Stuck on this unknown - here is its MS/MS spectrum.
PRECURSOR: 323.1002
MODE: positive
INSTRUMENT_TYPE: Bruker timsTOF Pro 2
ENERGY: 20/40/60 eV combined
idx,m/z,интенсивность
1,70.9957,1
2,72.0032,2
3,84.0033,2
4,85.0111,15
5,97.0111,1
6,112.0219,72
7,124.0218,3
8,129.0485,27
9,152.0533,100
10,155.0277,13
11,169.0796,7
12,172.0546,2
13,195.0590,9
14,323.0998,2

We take [M+H]+, so the intact neutral weighs 323.1002 - 1.0073 = 322.0929 Da.
72 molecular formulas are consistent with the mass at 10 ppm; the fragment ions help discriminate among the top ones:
C11H19FN4O2S2 -1.3 ppm, 100%
C14H18N4OS2 +2.2 ppm, 100%
C13H20ClFN2O2S +3.5 ppm, 100%
C12H20FN2O3PS +4.0 ppm, 100%
Tied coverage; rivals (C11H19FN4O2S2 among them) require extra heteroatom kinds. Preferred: C14H18N4OS2, +2.2 ppm, RDBE 8.
Interpretation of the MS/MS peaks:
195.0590 C9H11N2OS+, loss of C5H8N2S
155.0277 C6H7N2OS+, loss of C8H12N2S
152.0533 C8H10NS+, loss of C6H9N3OS
129.0485 C5H9N2S+, loss of C9H10N2OS
112.0219 C5H6NS+, loss of C9H13N3OS
Portions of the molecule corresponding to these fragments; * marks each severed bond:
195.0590 *C(=O)NC(C)c1csc(C2CC2)n1
155.0277 *C(=O)NCc1ncc(C)s1
152.0533 *C(C)c1csc(C2CC2)n1
129.0485 *NCc1ncc(C)s1
Our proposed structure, Cc1cnc(CNC(=O)NC(C)c2csc(C3CC3)n2)s1, matches the formula C14H18N4OS2.
